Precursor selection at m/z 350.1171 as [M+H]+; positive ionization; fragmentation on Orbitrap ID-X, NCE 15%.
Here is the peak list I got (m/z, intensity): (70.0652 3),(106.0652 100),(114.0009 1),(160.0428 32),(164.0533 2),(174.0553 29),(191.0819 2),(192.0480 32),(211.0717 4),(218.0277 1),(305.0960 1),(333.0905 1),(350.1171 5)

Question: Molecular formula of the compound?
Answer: C16H19N3O4S
Question: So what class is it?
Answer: Lactams / Beta lactams
Question: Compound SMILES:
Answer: C1(=O)C(NC(=O)C(N)c2ccccc2)C2SC(C)(C)C(C(=O)O)N12
Question: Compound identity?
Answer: Ampicillin
